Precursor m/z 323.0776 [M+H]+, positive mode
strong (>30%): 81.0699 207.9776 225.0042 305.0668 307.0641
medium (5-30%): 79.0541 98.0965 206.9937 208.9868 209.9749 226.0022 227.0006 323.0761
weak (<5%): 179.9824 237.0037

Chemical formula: C13H14ClF3N2O2
Molecular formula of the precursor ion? C13H15ClF3N2O2+
Structure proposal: O=C(NC(CO)C1CCC1)c1ncc(C(F)(F)F)cc1Cl
Instrument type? Bruker timsTOF Pro 2
Collision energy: 20 eV
CCS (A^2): 166.7
